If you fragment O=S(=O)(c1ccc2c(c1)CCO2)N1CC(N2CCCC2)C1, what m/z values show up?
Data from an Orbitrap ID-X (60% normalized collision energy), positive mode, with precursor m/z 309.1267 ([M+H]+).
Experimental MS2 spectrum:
[147.0552,100%]
[135.0439,52%]
[110.0962,51%]
[183.0112,47%]
[84.0805,41%]
[98.0961,25%]
[137.0596,18%]
[91.0540,16%]
